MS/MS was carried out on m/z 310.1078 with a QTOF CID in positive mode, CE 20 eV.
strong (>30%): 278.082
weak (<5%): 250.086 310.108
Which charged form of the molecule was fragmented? [M+H]+
Molecular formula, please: C18H15NO4
Main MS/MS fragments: 278.082 C17H12NO3+
Elucidated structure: O=C(OC)c1ccc(C)c(NC(=O)c2cc3ccccc3o2)c1
